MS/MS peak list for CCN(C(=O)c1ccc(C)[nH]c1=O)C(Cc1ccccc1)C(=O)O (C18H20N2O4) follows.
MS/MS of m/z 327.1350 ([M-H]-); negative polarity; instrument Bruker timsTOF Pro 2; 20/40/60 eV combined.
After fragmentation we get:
ABUNDANT: 179.0822 [C9H11N2O2-], 192.1018 [C11H14NO2-], 283.1452 [C17H19N2O2-]. LESS ABUNDANT: 100.0401 [C4H6NO2-], 103.0550 [C8H7-], 107.0372 [C6H5NO-], 108.0451 [C6H6NO-], 147.0450 [C9H7O2-], 152.0351, 238.0876 [C15H12NO2-], 327.1347 [C18H19N2O4-]. LOW ABUNDANCE: 91.0547 [C7H7-], 135.0319 [C7H5NO2-], 163.0510 [C8H7N2O2-].
Collision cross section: 173.1
